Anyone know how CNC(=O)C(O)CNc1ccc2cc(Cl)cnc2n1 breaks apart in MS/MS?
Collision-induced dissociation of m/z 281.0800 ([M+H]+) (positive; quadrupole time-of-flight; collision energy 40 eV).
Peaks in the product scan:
productMz = np.array([222.0432,205.0320,204.0328,193.0403,192.0325,181.0167,180.0325,179.0250,177.0219,164.0136,163.0061,102.0555])
relInt = np.array([100,12,94,59,44,3,69,4,3,51,37,4])
CCS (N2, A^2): 161.5
